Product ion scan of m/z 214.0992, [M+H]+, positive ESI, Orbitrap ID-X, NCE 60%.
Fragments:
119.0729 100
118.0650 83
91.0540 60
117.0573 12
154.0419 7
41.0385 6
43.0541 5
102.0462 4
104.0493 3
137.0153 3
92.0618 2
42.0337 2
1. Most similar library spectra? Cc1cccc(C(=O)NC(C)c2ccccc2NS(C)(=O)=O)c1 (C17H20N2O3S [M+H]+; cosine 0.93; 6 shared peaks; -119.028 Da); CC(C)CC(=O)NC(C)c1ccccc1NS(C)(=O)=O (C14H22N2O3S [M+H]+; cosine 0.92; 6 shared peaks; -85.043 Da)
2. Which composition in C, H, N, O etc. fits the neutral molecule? C11H16ClNO
3. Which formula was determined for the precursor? C11H17ClNO+
4. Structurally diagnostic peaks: 91.0540 = benzyl/tropylium
5. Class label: Halobenzenes
6. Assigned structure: CC(C)NCC(O)c1ccccc1Cl
7. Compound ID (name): Clorprenaline
